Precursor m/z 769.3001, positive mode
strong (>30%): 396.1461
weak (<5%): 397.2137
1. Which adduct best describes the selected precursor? [2M+Na]+
2. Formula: C20H24ClN3O2
3. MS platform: Bruker timsTOF Pro 2
4. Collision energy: 20 eV
5. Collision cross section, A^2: 274.2
